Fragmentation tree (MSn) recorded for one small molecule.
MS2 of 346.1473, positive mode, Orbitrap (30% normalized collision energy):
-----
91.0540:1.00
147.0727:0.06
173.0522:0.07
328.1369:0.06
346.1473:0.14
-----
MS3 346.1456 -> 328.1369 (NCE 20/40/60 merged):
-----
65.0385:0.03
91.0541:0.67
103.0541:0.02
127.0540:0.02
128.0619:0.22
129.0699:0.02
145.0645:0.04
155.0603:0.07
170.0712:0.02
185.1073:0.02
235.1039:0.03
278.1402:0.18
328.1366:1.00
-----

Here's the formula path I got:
C17H18F2N5O+ -(H2O)-> C17H16F2N5+
- Precursor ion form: [M+H]+
- What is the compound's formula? C17H17F2N5O
- Connectivity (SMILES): C(c1ccccc1)n1ccc(NC(=O)c2c(C)nn(C(F)F)c2C)n1
